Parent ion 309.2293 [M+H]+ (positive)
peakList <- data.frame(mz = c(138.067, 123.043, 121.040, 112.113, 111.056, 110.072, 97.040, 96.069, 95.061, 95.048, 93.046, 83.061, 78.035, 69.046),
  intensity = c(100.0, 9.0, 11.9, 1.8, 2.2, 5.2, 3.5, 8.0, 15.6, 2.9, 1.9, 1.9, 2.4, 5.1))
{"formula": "C16H28N4O2", "smiles": "Cc1nn(C(C)C)c(C)c1NC(=O)N1CCC(C(C)O)CC1", "instrument": "Bruker timsTOF Pro 2", "collision_energy": "60 eV", "ccs": "182.3"}
